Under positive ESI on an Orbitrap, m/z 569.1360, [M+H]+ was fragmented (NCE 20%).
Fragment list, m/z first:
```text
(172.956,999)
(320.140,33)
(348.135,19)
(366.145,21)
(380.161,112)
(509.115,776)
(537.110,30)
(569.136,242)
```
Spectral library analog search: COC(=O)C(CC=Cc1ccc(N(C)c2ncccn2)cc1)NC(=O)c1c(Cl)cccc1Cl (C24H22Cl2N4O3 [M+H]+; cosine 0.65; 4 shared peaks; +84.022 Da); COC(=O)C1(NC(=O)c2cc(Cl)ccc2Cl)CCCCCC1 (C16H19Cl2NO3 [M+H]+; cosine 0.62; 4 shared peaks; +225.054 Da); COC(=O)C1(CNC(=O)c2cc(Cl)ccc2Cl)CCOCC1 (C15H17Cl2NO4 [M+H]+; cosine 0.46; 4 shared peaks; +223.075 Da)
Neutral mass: 568.1280
Assigned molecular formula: C28H26Cl2N4O5
Fragmentation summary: 509.115 C26H23Cl2N4O3+, 380.161 C21H22N3O4+, 172.956 C7H3Cl2O+
Structural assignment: COC(=O)C(Cc1ccc(-n2c(=O)c3cc(N(C)C)ccc3n(C)c2=O)cc1)NC(=O)c1c(Cl)cccc1Cl
Title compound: Carotegrast methyl
